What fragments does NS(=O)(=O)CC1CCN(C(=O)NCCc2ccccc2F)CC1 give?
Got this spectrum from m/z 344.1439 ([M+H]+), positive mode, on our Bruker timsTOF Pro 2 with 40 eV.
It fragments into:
77.039: 2; 79.055: 4 [C6H7+]; 81.071: 11 [C6H9+]; 82.066: 9 [C5H8N+]; 95.050: 3 [C6H7O+]; 96.082: 3 [C6H10N+]; 98.097: 100 [C6H12N+]; 103.054: 8 [C8H7+]; 106.067: 4; 114.093: 3 [C6H12NO+]; 123.061: 16 [C8H8F+]; 124.077: 5; 162.059: 34 [C6H12NO2S+]; 179.085: 77
CCS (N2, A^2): 173.3
